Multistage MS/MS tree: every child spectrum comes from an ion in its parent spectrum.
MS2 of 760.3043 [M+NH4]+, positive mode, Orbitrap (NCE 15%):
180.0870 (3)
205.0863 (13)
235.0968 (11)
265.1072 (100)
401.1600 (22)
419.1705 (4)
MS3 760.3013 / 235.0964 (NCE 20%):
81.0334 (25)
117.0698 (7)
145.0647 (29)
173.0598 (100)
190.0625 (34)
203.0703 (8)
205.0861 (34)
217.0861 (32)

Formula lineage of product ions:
C34H50NO18+, minus C21H35NO14 gives C13H15O4+
FORMULA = C34H46O18
NP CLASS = Shikimates and Phenylpropanoids; Lignans
NAME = Liriodendrin
SMILES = COc1cc(C2OCC3C(c4cc(OC)c(OC5OC(CO)C(O)C(O)C5O)c(OC)c4)OCC23)cc(OC)c1OC1OC(CO)C(O)C(O)C1O
